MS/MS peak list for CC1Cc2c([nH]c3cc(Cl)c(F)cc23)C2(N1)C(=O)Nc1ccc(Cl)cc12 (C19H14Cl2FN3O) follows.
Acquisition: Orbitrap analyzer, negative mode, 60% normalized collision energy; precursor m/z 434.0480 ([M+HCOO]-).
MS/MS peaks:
41.9980	14	CNO-
151.0063	8	C7H4ClN2-
168.0017	16	C8H4ClFN-
192.9966	11	C9H3ClFN2-
208.0328	12	C11H8ClFN-
233.0274	9
235.0437	12	C12H9ClFN2-
273.0456	10
296.0146	14
304.0081	11
309.0222	14
317.0036	10
329.0039	35	C17H8Cl2FN2-
330.0112	10
331.9908	100
344.0145	29
344.9979	31
345.0366	9	C18H12Cl2FN2-
345.9938	10
360.0461	15	C18H13Cl2FN3-
